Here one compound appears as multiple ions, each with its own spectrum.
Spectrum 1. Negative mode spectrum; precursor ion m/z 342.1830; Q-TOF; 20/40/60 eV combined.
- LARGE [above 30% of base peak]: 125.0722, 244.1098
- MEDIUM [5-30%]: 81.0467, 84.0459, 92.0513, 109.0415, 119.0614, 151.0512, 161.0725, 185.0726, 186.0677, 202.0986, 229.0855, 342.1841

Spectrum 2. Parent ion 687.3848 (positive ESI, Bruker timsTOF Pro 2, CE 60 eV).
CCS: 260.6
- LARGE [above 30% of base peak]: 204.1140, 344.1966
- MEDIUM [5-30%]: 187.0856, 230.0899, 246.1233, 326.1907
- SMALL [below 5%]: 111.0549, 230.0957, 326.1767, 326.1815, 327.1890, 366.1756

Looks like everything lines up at 343.1903 from 342.1830 as [M-H]-; 343.1888 from 687.3848 as [2M+H]+ neutral.
Question: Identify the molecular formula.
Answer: C19H25N3O3
Question: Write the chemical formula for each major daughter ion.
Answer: from the [M-H]- precursor, 244.1098 C13H14N3O2-; 202.0986 C11H12N3O-; 185.0726 C11H9N2O-; 161.0725 C9H9N2O-; 151.0512 C7H7N2O2-
Question: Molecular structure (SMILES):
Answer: c1ccccc1-n1c(=O)cc(CNC(=O)CC2(O)CCCCC2)n1C
